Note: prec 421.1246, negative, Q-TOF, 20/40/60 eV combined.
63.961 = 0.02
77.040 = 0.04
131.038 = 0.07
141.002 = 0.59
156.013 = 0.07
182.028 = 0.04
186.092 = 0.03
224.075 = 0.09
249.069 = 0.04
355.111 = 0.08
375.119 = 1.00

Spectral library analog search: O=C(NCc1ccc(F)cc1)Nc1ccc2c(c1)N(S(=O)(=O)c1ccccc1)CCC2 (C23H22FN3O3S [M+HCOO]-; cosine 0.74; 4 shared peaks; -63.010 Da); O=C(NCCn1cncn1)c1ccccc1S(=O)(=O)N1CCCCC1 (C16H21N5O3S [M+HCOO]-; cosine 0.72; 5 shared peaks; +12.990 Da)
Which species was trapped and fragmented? [M+HCOO]-
Monoisotopic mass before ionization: 376.1257
Which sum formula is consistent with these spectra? C19H21FN2O3S
State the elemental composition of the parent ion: C20H22FN2O5S-
Neutral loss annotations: CH2O2 (formic acid from the adduct) to 375.119
Anyone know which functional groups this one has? amide, sulfonamide, benzene ring, piperidine, aryl fluoride
SMILES: C(=O)(NCc1ccccc1F)C1CCCN(S(=O)(=O)c2ccccc2)C1
